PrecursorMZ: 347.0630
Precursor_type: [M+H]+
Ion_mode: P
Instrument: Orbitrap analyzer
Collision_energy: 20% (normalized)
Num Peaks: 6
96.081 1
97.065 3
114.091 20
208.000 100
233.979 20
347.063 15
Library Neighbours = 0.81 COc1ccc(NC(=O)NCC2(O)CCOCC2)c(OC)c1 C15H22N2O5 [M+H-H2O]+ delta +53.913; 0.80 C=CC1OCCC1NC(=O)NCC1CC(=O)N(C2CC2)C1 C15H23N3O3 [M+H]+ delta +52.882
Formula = C15H14N4O2S2
Groups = urea; benzene ring; thiazole
Smiles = C=CC1OCCC1NC(=O)Nc1nc2ccc3scnc3c2s1
